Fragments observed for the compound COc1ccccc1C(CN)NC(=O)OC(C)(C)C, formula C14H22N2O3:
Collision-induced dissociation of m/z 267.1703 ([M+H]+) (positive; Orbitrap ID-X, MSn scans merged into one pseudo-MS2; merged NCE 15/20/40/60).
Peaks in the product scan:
strong (>30%): 118.0650 [C8H8N+] 150.0912 [C9H12NO+]
medium (5-30%): 65.0385 [C5H5+] 91.0541 [C7H7+] 121.0647 [C8H9O+] 135.0678 [C8H9NO+] 167.1178 [C9H15N2O+] 211.1078 [C10H15N2O3+]
weak (<5%): 90.0463 [C7H6+] 93.0697 [C7H9+] 108.0568 [C7H8O+] 119.0728 [C8H9N+]
